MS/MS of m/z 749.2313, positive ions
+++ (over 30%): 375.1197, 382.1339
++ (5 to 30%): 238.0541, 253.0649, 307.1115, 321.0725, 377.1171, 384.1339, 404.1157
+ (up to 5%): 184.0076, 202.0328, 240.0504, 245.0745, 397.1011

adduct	[2M+H]+
formula	C16H20F2N2O4S
precursor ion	C32H41F4N4O8S2+
rdbe	7
groups	amide, sulfonamide, benzene ring, pyrrolidine
smiles	O=C(c1cccc(S(=O)(=O)NCC2CC2)c1)N1CCC(OC(F)F)C1
name	N-(cyclopropylmethyl)-3-[(3S)-3-(difluoromethoxy)pyrrolidine-1-carbonyl]benzene-1-sulfonamide
instrument	Bruker timsTOF Pro 2
collision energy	40 eV
ccs	254.1
